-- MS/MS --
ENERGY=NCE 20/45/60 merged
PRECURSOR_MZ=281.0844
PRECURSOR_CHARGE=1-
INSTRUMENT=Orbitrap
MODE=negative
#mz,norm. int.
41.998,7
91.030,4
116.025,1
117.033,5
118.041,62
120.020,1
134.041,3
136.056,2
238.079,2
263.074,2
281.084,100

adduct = [M-H]-
candidate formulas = C15H11FN4O (0.0 ppm), C8H19N4O3PS (+0.5 ppm), C11H16F2O6 (+0.6 ppm), C15H19FS2 (+1.6 ppm), C18H10N4 (+4.0 ppm); 15 CHNOPSFCl formulas within 5 ppm
formula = C15H11FN4O
fragments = 118.041 C6H4N3-, 117.033 C6H3N3-, 41.998 CNO-
diagnostic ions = 41.998 = cyanate
smiles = c12ccc(F)cc1N(C(=O)c1ccnc3nc[nH]c13)CC2
name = 6-fluoro-1-{3H-imidazo[4,5-b]pyridine-7-carbonyl}-2,3-dihydro-1H-indole
